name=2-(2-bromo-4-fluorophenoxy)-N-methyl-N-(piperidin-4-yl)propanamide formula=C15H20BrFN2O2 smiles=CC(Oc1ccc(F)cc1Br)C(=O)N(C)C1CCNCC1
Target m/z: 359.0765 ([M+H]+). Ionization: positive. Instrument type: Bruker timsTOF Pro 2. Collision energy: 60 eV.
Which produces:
# Dominant (over 30%)
138.048, 109.045, 87.068, 84.081, 82.065
# Intermediate (5 to 30%)
172.942, 152.110, 137.040, 113.106, 112.033, 110.053, 88.076, 85.089, 83.030, 81.057, 68.050
